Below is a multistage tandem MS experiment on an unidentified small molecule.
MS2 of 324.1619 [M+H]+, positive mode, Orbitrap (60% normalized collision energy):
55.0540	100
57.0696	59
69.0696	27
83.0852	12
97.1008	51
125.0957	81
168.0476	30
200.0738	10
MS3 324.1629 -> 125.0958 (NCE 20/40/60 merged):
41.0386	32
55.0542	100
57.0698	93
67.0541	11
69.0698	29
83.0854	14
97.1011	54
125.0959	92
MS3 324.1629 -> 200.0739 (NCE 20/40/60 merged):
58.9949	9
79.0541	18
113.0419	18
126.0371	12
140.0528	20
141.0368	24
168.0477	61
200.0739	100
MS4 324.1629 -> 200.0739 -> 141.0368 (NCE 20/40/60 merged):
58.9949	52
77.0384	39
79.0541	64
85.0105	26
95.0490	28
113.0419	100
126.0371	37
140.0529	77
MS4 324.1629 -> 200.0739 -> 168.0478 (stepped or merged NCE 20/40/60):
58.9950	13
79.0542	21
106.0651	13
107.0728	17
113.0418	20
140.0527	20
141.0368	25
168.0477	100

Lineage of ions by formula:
C17H26NO3S+ -(C9H13NO2S)-> C8H13O+
C17H26NO3S+ -(C8H12O)-> C9H14NO2S+ -(C2H5NO)-> C7H9OS+
C17H26NO3S+ -(C8H12O)-> C9H14NO2S+ -(CH4O)-> C8H10NOS+
FORMULA	C17H25NO3S
SMILES	CCc1c(C)sc(NC(=O)C2C(C)(C)C2(C)C)c1C(=O)OC
